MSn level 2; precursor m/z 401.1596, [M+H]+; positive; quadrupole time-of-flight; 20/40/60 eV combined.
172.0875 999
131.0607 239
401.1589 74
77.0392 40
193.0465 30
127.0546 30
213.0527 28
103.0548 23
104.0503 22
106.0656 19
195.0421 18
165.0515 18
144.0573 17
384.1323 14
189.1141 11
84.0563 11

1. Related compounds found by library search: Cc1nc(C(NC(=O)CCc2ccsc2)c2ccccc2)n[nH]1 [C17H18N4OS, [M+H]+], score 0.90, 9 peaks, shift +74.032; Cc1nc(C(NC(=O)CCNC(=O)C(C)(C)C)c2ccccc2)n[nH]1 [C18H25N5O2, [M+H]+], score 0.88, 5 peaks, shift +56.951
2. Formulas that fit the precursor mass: C21H19F3N4O (+3.1 ppm), C16H25F4N2O3P (-3.9 ppm), C10H21F5N6O5 (+7.4 ppm); 137 CHNOPSFCl formulas within 10 ppm
3. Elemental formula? C21H19F3N4O
4. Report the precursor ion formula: C21H20F3N4O+
5. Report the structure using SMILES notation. Cc1nc(C(NC(=O)C2CC2c2ccc(C(F)(F)F)cc2)c2ccccc2)n[nH]1
